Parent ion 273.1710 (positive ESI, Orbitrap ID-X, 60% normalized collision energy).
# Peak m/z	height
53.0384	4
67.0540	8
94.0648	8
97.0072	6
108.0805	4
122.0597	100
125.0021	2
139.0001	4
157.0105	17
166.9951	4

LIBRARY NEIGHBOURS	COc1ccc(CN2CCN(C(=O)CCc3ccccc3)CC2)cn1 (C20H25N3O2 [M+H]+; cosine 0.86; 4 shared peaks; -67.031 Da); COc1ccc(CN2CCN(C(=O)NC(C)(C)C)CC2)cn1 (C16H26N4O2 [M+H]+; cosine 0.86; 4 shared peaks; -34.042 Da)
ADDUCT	[M+H]+
CANDIDATE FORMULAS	C15H20N4O (0.0 ppm), C7H22ClFN8 (-1.0 ppm), C12H21FN4O2 (-4.2 ppm), C10H20F4N4 (+4.8 ppm); 6 CHNOPSFCl formulas within 5 ppm
FORMULA	C15H20N4O
FRAGMENTS	122.0597 C7H8NO+; 108.0805 C7H10N+; 94.0648 C6H8N+; 67.0540 C5H7+; 53.0384 C4H5+
SMILES	Cc1ccc(C(=O)N2CCC(n3ccnc3)CC2)n1C
